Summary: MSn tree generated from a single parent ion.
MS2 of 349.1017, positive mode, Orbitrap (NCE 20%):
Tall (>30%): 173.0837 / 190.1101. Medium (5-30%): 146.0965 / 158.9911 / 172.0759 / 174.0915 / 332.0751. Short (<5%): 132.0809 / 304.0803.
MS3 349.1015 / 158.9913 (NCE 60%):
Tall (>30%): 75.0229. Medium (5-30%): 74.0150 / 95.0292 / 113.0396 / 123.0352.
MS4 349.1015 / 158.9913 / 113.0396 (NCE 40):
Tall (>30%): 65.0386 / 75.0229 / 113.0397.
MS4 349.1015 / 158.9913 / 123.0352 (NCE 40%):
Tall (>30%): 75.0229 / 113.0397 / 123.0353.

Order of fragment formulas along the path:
C17H18FN2O3S+, minus C11H14N2O gives C6H4FO2S+
adduct: [M+H]+
formula: C17H17FN2O3S
smiles: O=C1CCC(NS(=O)(=O)c2ccc(F)cc2)C(c2ccccc2)N1
name: rac-4-fluoro-N-[(2R,3S)-6-oxo-2-phenylpiperidin-3-yl]benzene-1-sulfonamide
